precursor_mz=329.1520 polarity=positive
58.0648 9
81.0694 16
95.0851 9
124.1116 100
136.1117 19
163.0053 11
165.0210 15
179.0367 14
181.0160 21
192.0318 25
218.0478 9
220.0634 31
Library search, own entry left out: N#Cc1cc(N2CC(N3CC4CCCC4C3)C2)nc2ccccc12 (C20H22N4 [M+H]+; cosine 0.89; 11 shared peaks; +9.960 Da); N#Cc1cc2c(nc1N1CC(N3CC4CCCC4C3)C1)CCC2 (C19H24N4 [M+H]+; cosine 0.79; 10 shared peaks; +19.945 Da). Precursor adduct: [M+H]+. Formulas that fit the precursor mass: C18H20F4O (-0.9 ppm), C18H21ClN4 (-2.3 ppm), C11H26ClN4O3P (+4.9 ppm); 27 CHNOPSFCl formulas within 5 ppm. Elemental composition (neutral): C18H21ClN4. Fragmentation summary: 220.0634 C11H11ClN3+; 192.0318 C9H7ClN3+; 124.1116 C8H14N+. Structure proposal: Clc1ccc2nc(N3CC(N4CC5CCCC5C4)C3)cnc2c1. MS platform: Orbitrap ID-X. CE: 60% (normalized).
